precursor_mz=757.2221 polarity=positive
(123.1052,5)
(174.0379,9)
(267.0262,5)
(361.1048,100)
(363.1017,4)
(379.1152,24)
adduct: [2M+H]+
neutral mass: 378.1072
formula: C18H22N2O3S2
smiles: Cc1csc(-c2cccc(S(=O)(=O)N3CC4CCCC(C3)C4O)c2)n1
instrument: Bruker timsTOF Pro 2
collision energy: 60 eV
ccs: 253.2
